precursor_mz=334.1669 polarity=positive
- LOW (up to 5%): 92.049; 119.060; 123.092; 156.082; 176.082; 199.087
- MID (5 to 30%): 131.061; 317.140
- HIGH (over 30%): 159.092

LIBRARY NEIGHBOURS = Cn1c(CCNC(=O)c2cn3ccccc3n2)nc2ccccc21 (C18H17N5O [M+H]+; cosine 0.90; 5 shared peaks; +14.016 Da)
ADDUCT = [M+H]+
CANDIDATE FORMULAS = C11H21ClFN9 (+1.1 ppm), C19H19N5O (+2.0 ppm), C18H24ClN3O (-3.5 ppm); 36 CHNOPSFCl formulas within 10 ppm
FORMULA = C19H19N5O
FRAGMENTS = 317.140 C19H17N4O+; 159.092 C10H11N2+; 131.061 C8H7N2+
GROUPS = amide, benzene ring, pyridine, imidazole, alkyne
SMILES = C#CCNC(=O)c1ccc(NCCCc2nc3ccccc3[nH]2)nc1
INSTRUMENT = Bruker timsTOF Pro 2
COLLISION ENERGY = 40 eV
CCS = 182.6
